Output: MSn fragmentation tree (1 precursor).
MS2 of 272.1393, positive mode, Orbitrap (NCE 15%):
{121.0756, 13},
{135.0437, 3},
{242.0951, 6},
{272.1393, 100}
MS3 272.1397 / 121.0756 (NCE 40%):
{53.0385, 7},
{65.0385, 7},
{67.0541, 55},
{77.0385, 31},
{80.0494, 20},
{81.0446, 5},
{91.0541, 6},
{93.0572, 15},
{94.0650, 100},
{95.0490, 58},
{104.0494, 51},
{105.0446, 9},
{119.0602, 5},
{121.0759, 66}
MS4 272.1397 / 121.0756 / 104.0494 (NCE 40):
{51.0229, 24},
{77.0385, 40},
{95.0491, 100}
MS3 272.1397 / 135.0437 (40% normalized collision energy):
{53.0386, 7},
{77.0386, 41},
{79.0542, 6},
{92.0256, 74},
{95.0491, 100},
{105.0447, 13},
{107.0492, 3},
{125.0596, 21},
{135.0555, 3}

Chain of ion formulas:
C15H18N3O2+, minus C8H9NO2 gives C7H9N2+, minus H3N gives C7H6N+
C15H18N3O2+, minus C7H11N3 gives C8H7O2+
- Which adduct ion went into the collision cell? [M+H]+
- Determine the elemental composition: C15H17N3O2
- Output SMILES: C1(NC(=O)c2cccc(OC)c2)CCc2nc[nH]c2C1
